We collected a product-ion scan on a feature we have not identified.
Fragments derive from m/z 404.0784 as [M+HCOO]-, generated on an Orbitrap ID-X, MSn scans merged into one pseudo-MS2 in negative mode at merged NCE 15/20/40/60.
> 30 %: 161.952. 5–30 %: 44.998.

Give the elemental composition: C15H19Cl2N3O3. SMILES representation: O=C(NC(C)(C)COc1ncc(Cl)cc1Cl)C1CC(=O)N(C)C1.
